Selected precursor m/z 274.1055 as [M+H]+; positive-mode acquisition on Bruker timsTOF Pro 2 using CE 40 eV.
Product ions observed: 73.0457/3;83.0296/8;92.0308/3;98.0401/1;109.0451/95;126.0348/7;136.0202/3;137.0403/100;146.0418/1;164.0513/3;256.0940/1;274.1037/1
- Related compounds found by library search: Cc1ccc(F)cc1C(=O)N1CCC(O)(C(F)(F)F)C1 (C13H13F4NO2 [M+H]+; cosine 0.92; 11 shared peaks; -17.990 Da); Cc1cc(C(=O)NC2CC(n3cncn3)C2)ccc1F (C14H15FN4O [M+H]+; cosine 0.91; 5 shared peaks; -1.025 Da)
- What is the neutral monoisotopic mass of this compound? 273.0977
- Deduce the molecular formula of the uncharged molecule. C13H14F3NO2
- Identify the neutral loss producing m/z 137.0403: C5H9F2NO
- Calculate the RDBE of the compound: 6
- Functional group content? amide, alcohol, benzene ring, pyrrolidine, aryl fluoride
- 2D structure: c1ccc(F)c(C)c1C(=O)N1CCC(O)(C(F)F)C1
